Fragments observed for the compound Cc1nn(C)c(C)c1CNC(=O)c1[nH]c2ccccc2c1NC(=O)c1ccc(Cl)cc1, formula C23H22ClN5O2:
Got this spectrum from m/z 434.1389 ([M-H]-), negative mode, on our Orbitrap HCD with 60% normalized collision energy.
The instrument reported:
157.0395 100
269.0469 12
129.0447 7
267.0311 5
102.0340 5
233.0702 4
